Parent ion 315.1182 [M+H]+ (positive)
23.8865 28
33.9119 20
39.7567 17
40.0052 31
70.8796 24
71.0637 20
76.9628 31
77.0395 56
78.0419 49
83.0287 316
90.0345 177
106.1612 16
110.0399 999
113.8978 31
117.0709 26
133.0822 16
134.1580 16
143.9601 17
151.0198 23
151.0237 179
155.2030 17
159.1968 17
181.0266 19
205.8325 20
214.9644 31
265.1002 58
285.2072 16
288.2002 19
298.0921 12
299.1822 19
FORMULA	C14H19FN2O3S
SMILES	CC(=O)Nc1cc(S(=O)(=O)NC2CCCC2C)ccc1F
INSTRUMENT	Bruker timsTOF Pro 2
COLLISION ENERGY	60 eV
